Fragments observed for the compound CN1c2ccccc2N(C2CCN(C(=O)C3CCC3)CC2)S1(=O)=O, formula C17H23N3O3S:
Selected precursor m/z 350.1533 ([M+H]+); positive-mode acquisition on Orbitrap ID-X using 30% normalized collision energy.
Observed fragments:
55.054 44 C4H7+
82.065 32 C5H8N+
84.080 73 C5H10N+
105.069 37
119.060 13 C7H7N2+
120.068 12 C7H8N2+
159.092 39 C10H11N2+
166.123 21 C10H16NO+
175.123 36 C11H15N2+
187.123 100 C12H15N2+
268.112 47 C12H18N3O2S+
350.151 17
